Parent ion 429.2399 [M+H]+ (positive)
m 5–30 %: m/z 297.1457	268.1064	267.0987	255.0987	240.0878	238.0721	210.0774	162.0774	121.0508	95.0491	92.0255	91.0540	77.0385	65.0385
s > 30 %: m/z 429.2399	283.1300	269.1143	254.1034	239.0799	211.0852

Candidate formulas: C25H28N6O (+0.4 ppm), C21H33FN2O6 (+0.8 ppm), C14H31ClF2N10O (-3.0 ppm), C23H33N4O2P (-3.5 ppm); 47 CHNOPSFCl formulas within 5 ppm
Predicted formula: C25H28N6O
Give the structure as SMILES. COc1ccc(Nc2nc(N3CCC(Cc4ccccc4)CC3)nc3c2cnn3C)cc1
Instrument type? Orbitrap ID-X, MSn scans merged into one pseudo-MS2
Which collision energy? merged NCE 20/40/60
